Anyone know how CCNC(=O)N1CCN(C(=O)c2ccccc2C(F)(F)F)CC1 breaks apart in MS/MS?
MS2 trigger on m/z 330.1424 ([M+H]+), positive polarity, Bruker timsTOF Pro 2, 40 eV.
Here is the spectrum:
mass/charge  Relative intensity  assignment
145.027  19  C7H4F3+
173.021  100  C8H4F3O+
219.093  2  C12H12FN2O+
239.099  5  C12H13F2N2O+
